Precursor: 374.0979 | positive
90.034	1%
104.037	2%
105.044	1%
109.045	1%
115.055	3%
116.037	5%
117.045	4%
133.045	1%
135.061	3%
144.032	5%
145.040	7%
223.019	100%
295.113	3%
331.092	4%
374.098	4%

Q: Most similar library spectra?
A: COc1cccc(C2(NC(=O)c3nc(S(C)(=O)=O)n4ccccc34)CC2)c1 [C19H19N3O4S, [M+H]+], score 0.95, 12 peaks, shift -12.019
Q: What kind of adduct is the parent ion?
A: [M+H]+
Q: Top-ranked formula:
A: C18H16FN3O3S
Q: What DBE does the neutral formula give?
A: 12
Q: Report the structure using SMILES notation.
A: CS(=O)(=O)c1nc(C(=O)NC2(c3ccccc3F)CC2)c2ccccn12
Q: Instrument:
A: Bruker timsTOF Pro 2
Q: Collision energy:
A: stepped 20/40/60 eV
Q: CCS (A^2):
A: 187.6
